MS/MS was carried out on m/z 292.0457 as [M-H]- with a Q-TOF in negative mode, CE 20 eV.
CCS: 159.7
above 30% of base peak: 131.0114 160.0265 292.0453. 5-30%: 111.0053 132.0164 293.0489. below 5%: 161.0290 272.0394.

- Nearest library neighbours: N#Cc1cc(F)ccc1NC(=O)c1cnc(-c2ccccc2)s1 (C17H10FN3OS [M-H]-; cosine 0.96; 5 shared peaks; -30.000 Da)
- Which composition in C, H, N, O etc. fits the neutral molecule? C12H6F3N5O
- Ring/double-bond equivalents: 11
- In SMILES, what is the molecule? O=C(Nc1ccnc2ncnn12)c1c(F)cc(F)cc1F
